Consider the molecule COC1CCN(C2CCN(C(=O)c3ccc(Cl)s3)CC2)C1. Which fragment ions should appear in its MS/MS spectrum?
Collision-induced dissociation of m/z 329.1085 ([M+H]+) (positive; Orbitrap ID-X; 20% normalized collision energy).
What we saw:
+++, >30%:
329.1083 [C15H22ClN2O2S+]
++, 5-30%:
228.0242 [C10H11ClNOS+]
+, <5%:
110.0960 [C7H12N+] 114.0908 [C6H12NO+] 144.9509 [C5H2ClOS+]
